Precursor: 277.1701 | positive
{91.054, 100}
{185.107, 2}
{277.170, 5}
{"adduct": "[M]+", "formula": "C19H21N2+", "precursor_ion": "C19H21N2+", "diagnostic_ions": "91.054 = benzyl/tropylium", "class": "Azoles", "groups": "benzene ring, imidazole", "smiles": "c1ccccc1Cn1c[n+](Cc2ccccc2)c(C)c1C", "instrument": "Orbitrap ID-X", "collision_energy": "45% (normalized)"}
